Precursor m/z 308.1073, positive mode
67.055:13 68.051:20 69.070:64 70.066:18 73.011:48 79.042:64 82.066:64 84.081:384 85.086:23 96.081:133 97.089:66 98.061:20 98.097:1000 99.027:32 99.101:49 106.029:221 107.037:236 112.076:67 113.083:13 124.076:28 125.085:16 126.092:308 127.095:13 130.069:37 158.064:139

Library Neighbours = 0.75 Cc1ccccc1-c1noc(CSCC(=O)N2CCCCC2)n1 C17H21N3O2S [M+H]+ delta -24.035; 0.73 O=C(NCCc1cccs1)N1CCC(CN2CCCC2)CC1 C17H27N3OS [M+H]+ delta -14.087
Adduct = [M+H]+
Formula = C14H17N3O3S
Precursor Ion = C14H18N3O3S+
Fragments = 158.064 C7H12NOS+, 126.092 C7H12NO+, 98.097 C6H12N+, 96.081 C6H10N+, 84.081 C5H10N+
Rdbe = 8
Smiles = Cc1occc1-c1nnc(SCC2CCCN(C)C2=O)o1
Instrument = Bruker timsTOF Pro 2
Collision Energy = 60 eV
Ccs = 171.3
